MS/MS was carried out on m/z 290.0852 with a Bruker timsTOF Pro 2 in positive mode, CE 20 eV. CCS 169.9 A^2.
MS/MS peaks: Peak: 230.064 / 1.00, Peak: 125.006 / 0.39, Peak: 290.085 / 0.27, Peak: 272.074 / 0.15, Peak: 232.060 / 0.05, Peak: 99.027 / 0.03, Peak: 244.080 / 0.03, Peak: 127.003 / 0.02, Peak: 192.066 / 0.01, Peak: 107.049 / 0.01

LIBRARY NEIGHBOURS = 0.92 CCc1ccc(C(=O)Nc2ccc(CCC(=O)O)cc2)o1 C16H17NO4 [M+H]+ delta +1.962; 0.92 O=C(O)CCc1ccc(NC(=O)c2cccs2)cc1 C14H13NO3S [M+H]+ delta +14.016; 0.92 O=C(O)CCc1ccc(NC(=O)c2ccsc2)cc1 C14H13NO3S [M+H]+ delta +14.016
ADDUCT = [M+H]+
NEUTRAL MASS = 289.0773
FORMULA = C15H15NO3S
FRAGMENTS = 272.074 C15H14NO2S+, 230.064 C13H12NOS+, 125.006 C6H5OS+
NEUTRAL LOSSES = H2O (water) to 272.074; C2H4O2 (acetic acid) to 230.064
SMILES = Cc1ccc(C(=O)Nc2ccc(CCC(=O)O)cc2)s1
